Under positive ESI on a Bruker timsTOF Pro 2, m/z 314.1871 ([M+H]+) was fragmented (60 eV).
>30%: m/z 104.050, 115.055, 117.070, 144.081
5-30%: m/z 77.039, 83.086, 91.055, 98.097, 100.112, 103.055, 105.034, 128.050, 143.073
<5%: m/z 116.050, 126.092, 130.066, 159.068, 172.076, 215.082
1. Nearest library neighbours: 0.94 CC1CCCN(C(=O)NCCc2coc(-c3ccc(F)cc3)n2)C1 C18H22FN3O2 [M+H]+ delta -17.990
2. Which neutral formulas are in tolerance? C12H29Cl2N5 (-0.6 ppm), C18H23N3O2 (+2.5 ppm), C17H28ClNO2 (-3.3 ppm), C15H27ClF3N (+4.5 ppm), C12H28ClN3O4 (+9.5 ppm); 25 CHNOPSFCl formulas within 10 ppm
3. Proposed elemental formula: C18H23N3O2
4. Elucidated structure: O=C(NCCc1coc(-c2ccccc2)n1)N1CCCCCC1
5. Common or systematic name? N-[2-(2-phenyl-1,3-oxazol-4-yl)ethyl]azepane-1-carboxamide
